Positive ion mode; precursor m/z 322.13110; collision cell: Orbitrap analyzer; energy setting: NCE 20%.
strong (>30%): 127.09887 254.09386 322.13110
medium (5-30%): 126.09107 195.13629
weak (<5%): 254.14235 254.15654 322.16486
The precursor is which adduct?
[M+H]+
Possible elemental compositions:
C11H21Cl2N7 (+0.9 ppm), C12H18F3N5S (+1.0 ppm), C16H20ClN3O2 (-1.8 ppm), C11H20ClF4N3O (+2.2 ppm), C13H20FNO7 (+4.5 ppm); 22 CHNOPSFCl formulas within 5 ppm
Molecular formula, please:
C16H20ClN3O2
Formula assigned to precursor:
C16H21ClN3O2+
What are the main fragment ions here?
254.09386 C13H17ClNO2+; 127.09887 C7H13NO+; 126.09107 C7H12NO+
Which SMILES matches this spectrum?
c1cn(CCCNC(=O)C(C)(C)Oc2ccc(Cl)cc2)cn1
